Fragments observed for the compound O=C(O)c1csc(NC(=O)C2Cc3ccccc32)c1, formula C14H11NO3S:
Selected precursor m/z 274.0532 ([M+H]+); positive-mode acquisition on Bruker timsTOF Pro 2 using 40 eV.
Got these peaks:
[200.054,5] (C12H10NS+)
[167.072,7]
[153.996,59] (C6H4NO2S+)
[141.996,7] (C5H4NO2S+)
[135.986,14] (C6H2NOS+)
[132.058,10] (C9H8O+)
[131.050,6] (C9H7O+)
[123.985,28] (C5H2NOS+)
[105.070,10] (C8H9+)
[103.055,100] (C8H7+)
[91.054,5] (C7H7+)
[77.039,13] (C6H5+)
